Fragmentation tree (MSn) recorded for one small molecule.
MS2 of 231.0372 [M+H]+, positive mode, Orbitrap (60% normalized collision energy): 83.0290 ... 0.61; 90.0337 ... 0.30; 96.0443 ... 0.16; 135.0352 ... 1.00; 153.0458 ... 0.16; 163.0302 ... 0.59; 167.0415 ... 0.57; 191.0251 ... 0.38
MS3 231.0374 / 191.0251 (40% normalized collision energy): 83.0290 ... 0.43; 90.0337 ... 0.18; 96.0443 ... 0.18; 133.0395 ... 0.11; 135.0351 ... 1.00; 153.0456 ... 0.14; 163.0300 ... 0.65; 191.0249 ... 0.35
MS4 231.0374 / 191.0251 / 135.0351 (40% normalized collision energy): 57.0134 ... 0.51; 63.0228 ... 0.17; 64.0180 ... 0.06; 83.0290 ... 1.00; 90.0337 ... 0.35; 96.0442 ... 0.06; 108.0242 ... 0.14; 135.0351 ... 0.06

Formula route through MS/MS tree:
C9H6F3N2O2+, minus F2H2 gives C9H4FN2O2+, minus C2O2 gives C7H4FN2+
FORMULA	C9H5F3N2O2
SMILES	C(=O)(O)c1c(C(F)(F)F)nc2ccccn12
